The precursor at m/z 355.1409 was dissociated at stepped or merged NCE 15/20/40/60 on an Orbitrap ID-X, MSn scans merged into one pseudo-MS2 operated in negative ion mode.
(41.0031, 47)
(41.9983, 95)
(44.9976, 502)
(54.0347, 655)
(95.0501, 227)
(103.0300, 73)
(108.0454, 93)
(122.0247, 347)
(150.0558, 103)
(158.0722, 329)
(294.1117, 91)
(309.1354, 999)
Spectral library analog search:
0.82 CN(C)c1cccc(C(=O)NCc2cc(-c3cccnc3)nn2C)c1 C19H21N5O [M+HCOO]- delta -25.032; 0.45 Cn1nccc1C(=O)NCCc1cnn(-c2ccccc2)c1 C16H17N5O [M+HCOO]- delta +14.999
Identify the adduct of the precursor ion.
[M+HCOO]-
Formula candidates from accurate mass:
C13H23FO7 (-0.3 ppm), C17H18N4O2 (-0.9 ppm), C9H22N6O4S (+1.2 ppm), C14H19FN4O3 (-4.6 ppm); 18 CHNOPSFCl formulas within 5 ppm
Give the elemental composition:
C17H18N4O2
Identify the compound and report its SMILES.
Cc1cc(C(=O)NCc2cc(-c3ccncc3)nn2C)c(C)o1
